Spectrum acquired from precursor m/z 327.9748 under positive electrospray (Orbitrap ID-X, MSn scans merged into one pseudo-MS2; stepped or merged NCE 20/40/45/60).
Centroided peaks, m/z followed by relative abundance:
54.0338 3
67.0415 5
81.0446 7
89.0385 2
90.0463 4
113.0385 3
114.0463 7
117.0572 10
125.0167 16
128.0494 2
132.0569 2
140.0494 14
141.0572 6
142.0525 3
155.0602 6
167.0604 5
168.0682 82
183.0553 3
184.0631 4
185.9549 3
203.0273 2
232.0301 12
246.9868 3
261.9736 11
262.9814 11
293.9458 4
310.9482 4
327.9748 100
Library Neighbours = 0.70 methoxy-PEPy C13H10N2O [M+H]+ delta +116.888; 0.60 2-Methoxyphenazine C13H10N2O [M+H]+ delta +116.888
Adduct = [M+H]+
Formula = C11H10BrN3O2S
Precursor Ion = C11H11BrN3O2S+
Fragments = 310.9482 C11H8BrN2O2S+, 293.9458 C11H7BrN2OS+, 232.0301 C11H8N2O2S+, 168.0682 C11H8N2+, 167.0604 C11H7N2+
Groups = aniline nitrogen, sulfonamide, benzene ring, pyridine, aryl bromide
Smiles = NS(=O)(=O)c1cnccc1Nc1cccc(Br)c1
